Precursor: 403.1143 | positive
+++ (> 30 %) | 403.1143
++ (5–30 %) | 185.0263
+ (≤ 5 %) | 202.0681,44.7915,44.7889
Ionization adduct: [M+H]+
Molecular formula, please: C20H22N2O3S2
Loss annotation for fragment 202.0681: C8H11NO3S
Q: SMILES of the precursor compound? COc1ccc(S(=O)(=O)NCCc2sc(-c3ccccc3)nc2C)cc1C
MS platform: Orbitrap ID-X
Which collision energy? NCE 20
